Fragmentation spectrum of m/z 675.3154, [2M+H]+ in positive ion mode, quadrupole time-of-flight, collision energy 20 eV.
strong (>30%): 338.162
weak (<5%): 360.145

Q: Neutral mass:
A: 337.1539
Q: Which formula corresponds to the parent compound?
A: C18H19N5O2
Q: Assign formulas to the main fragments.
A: 338.162 C18H20N5O2+
